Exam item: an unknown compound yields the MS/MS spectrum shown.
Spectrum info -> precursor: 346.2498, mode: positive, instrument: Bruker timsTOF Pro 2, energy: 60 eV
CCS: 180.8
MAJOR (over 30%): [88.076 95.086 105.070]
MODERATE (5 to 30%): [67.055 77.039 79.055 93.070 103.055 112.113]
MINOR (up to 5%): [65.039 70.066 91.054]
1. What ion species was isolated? [M+H]+
2. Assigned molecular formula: C20H31N3O2
3. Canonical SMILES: O=C(NCCc1ccccc1)NCC1(N2CCOCC2)CCCCC1
